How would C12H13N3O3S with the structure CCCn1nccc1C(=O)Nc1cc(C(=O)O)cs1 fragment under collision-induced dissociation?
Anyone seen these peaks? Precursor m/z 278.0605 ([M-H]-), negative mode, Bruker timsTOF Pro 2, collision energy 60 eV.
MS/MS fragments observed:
67.0312 = 70 | 80.9810 = 100
81.9756 = 12 | 82.0666 = 63
91.0314 = 4 | 119.0496 = 3
134.0367 = 3 | 176.0839 = 3
200.0817 = 3
